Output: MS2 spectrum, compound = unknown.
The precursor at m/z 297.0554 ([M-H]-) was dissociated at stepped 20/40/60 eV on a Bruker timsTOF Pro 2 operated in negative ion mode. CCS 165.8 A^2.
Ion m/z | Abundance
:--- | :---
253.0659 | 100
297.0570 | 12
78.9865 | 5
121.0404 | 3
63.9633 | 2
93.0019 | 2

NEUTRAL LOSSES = CO2 (carbon dioxide) to 253.0659
FORMULA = C12H14N2O5S
SMILES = O=C(NC1CCCS(=O)(=O)C1)c1ccc(C(=O)O)nc1
